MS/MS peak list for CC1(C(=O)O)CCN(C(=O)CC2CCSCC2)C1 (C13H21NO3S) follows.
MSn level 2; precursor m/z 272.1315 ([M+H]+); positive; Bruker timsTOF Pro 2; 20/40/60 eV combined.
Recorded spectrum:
Peak m/z | Rel. Int. | assignment
65.0391 | 36 | C5H5+
79.0547 | 35 | C6H7+
81.0703 | 75 | C6H9+
84.0810 | 260 | C5H10N+
99.0266 | 558 | C5H7S+
101.0225 | 32 | 
112.0760 | 127 | C6H10NO+
115.0581 | 466 | C6H11S+
117.0537 | 27 | 
130.0866 | 320 | C6H12NO2+
143.0530 | 1000 | C7H11OS+
272.1321 | 137 | C13H22NO3S+
